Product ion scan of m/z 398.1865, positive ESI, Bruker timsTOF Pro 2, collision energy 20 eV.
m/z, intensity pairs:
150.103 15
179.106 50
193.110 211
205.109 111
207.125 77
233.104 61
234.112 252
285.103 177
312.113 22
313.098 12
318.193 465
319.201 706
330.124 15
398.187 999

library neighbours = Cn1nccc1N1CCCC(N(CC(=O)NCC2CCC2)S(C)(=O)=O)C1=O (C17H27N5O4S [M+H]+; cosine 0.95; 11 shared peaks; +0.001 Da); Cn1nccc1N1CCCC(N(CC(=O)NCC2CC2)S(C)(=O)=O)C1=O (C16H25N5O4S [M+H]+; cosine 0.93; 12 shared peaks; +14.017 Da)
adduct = [M+H]+
neutral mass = 397.1784
formula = C17H27N5O4S
precursor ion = C17H28N5O4S+
fragments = 319.201 C16H25N5O2+; 318.193 C16H24N5O2+; 285.103 C11H17N4O3S+; 205.109 C10H13N4O+; 193.110 C9H13N4O+
groups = amide; lactam; sulfonamide; pyrazole
smiles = Cn1nccc1N1CCCC(N(CC(=O)NC2CCCC2)S(C)(=O)=O)C1=O
name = N-cyclopentyl-2-{N-[1-(1-methyl-1H-pyrazol-5-yl)-2-oxopiperidin-3-yl]methanesulfonamido}acetamide
